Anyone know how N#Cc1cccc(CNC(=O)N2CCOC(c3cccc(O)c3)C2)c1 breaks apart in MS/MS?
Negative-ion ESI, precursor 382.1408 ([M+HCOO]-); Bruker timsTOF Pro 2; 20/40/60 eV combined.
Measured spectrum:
106.0415|3;121.0292|29 <C7H5O2->;132.0448|2 <C8H6NO->;133.0525|3;135.0449|9 <C8H7O2->;146.0612|3 <C9H8NO->;148.0766|15 <C9H10NO->;157.0407|6 <C9H5N2O->;178.0873|48 <C10H12NO2->;204.0657|3 <C11H10NO3->;336.1349|100 <C19H18N3O3->
CCS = 200.1
